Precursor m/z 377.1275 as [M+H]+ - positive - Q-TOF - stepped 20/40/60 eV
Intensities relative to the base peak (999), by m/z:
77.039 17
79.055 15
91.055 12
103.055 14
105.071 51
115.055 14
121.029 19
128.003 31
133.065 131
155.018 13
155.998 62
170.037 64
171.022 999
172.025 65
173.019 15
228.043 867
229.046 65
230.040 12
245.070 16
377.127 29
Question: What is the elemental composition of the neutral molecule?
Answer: C19H21ClN2O4
Question: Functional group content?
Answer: amide, alcohol, methoxy, secondary amine, benzene ring, aryl chloride
Question: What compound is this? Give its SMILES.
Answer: COc1cc(CNC2c3ccccc3CC2O)cc(Cl)c1OCC(N)=O
